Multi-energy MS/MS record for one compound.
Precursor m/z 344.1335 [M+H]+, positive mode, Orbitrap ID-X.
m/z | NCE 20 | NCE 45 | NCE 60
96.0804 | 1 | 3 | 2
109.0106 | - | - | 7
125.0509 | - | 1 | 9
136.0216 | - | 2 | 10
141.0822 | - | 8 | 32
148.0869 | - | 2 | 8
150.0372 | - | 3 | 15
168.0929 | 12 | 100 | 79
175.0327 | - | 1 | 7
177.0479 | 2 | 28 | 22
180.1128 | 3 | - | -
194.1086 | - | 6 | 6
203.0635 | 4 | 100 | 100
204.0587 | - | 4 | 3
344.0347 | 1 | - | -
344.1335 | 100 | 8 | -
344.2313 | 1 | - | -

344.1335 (C17H19FN5S+) dominates at low energy and 203.0635 (C11H11N2S+) at high energy.
Formula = C17H18FN5S
Name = 2-[4-(5-fluoro-2,6-dimethylpyrimidin-4-yl)piperazin-1-yl]-1,3-benzothiazole
Smiles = Cc1nc(C)c(F)c(N2CCN(c3nc4ccccc4s3)CC2)n1
